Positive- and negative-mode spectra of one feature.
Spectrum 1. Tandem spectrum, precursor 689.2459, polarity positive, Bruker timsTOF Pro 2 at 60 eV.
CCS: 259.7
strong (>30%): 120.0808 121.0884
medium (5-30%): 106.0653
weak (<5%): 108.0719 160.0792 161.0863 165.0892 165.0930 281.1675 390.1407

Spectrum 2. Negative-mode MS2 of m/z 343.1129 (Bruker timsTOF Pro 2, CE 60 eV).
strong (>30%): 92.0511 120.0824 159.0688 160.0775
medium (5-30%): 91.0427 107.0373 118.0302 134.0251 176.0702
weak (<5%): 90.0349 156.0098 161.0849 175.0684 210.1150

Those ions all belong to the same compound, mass 344.1193 from 689.2459 as [2M+H]+, 344.1202 from 343.1129 as [M-H]-.
FORMULA: C18H20N2O3S
FRAGMENTS: from the [2M+H]+ precursor, 121.0884 C8H11N+; 120.0808 C8H10N+; 106.0653 C7H8N+
SMILES: Cc1ccc(NS(=O)(=O)c2ccc(NC(=O)C3CC3)cc2)c(C)c1
